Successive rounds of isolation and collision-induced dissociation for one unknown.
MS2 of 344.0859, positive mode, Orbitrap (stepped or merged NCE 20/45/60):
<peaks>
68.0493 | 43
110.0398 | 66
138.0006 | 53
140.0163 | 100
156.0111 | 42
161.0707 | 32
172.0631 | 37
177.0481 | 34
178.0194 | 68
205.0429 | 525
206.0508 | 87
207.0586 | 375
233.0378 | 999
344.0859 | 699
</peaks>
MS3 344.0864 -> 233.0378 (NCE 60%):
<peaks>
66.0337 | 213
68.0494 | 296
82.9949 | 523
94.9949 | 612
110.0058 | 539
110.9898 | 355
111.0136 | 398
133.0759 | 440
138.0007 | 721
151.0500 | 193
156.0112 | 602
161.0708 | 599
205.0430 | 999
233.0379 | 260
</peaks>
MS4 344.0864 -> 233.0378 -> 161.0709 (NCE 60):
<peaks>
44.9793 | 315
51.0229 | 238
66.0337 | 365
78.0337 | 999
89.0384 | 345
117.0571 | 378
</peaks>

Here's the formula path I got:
C17H15FN3O2S+ -(C6H6FN)-> C11H9N2O2S+
Which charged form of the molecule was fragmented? [M+H]+. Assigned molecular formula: C17H14FN3O2S. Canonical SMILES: Cc1c(C(=O)Nc2ccc(F)cc2)sc2nc3n(c(=O)c12)CCC3.
